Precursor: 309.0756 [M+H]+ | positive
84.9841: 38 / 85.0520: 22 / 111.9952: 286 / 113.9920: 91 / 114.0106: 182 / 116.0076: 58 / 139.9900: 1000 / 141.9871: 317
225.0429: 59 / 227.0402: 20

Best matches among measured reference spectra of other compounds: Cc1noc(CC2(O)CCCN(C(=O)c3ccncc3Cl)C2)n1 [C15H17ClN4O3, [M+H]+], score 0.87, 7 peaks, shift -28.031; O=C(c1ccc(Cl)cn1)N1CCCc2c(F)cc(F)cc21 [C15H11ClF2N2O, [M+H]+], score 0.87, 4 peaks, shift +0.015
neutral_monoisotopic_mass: 308.0676
Possible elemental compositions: C16H14F2O2S (+0.2 ppm), C13H13ClN4O3 (+2.3 ppm), C11H17O8P (+7.2 ppm); 75 CHNOPSFCl formulas within 10 ppm
State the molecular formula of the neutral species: C13H13ClN4O3
State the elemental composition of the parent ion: C13H14ClN4O3+
Product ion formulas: 225.0429 C10H10ClN2O2+, 139.9900 C6H3ClNO+, 114.0106 C5H5ClN+, 111.9952 C5H3ClN+
Give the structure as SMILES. Cc1nc(C2CN(C(=O)c3ccncc3Cl)CCO2)no1
Instrument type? Bruker timsTOF Pro 2
Energy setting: 40 eV
CCS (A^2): 169.7
